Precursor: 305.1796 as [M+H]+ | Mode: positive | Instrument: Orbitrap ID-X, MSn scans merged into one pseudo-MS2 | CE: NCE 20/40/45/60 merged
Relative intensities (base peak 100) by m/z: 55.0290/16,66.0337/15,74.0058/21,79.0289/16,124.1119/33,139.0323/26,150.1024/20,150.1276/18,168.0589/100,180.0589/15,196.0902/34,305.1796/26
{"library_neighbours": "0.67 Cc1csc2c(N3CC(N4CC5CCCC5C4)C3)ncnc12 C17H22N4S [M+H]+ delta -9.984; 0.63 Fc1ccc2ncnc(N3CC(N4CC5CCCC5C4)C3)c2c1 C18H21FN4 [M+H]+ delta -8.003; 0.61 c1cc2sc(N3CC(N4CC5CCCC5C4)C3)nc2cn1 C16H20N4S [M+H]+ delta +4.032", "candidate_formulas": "C17H30Cl2 (-0.4 ppm), C16H24N4S (+0.5 ppm), C13H25FN4OS (-3.2 ppm), C13H22F2N4O2 (+4.1 ppm), C15H28O4S (+4.9 ppm); 8 CHNOPSFCl formulas within 5 ppm", "formula": "C16H24N4S", "precursor_ion": "C16H25N4S+", "smiles": "CSc1nc(C)cc(N2CC(N3CC4CCCC4C3)C2)n1", "name": "4-methyl-2-(methylsulfanyl)-6-(3-{octahydrocyclopenta[c]pyrrol-2-yl}azetidin-1-yl)pyrimidine"}
